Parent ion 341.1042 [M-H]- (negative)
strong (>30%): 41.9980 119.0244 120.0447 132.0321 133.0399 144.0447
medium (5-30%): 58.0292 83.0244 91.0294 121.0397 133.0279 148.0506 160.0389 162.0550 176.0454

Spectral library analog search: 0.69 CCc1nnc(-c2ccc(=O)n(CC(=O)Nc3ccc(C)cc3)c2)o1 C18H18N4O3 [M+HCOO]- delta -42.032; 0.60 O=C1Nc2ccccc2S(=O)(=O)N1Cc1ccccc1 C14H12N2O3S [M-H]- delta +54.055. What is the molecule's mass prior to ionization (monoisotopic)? 342.1128. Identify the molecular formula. C17H15FN4O3. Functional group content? amide; benzene ring; pyridine; aryl fluoride. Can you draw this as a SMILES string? Cc1ccc(F)c(NC(=O)Cn2cc(-c3nnc(C)o3)ccc2=O)c1. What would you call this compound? N-(2-FLUORO-5-METHYLPHENYL)-2-[5-(5-METHYL-1,3,4-OXADIAZOL-2-YL)-2-OXO-1,2-DIHYDROPYRIDIN-1-YL]ACETAMIDE. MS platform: Orbitrap ID-X. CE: 60% (normalized).
